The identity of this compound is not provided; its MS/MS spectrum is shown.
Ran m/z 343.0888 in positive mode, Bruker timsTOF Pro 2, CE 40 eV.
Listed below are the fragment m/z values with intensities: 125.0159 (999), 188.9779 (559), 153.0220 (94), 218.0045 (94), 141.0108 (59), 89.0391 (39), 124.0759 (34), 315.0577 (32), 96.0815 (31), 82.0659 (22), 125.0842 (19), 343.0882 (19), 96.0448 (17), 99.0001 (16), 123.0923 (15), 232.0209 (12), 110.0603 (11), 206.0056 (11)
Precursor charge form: [M+H]+. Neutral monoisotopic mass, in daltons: 342.0805. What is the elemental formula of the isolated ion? C15H20ClN2O3S+. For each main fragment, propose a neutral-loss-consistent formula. 315.0577 C13H16ClN2O3S+; 218.0045 C8H9ClNO2S+; 188.9779 C7H6ClO2S+; 125.0159 C7H6Cl+; 124.0759 C7H10NO+; 96.0815 C6H10N+; 89.0391 C7H5+. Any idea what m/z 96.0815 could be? C6H10N+. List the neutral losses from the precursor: C2H4 (ethylene) to 315.0577. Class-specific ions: 125.0159 = chlorobenzyl. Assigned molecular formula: C15H19ClN2O3S. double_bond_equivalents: 7. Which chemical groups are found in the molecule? amide, sulfonamide, benzene ring, aryl chloride. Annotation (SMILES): Cc1cccc(Cl)c1S(=O)(=O)N1CC(NC(=O)C2CCC2)C1.
